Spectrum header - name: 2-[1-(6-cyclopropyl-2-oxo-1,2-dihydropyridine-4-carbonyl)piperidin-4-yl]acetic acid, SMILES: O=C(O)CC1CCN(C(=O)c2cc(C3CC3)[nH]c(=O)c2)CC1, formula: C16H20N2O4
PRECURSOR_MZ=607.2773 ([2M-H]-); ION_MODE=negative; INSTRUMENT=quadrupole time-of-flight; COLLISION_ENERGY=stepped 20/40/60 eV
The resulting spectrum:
5-30% at m/z 134.061 259.146.
>30% at m/z 303.136.
CCS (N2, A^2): 244.2
